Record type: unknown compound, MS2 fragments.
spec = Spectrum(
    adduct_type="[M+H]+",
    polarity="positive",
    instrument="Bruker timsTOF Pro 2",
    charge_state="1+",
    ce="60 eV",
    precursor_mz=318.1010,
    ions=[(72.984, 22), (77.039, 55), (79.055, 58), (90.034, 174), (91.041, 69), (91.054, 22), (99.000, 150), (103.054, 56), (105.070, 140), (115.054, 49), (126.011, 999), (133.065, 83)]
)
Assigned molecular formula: C16H16ClN3O2
Translate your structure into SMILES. C1c2ccccc2C(NC(=O)NCc2ccc(Cl)cn2)C1O
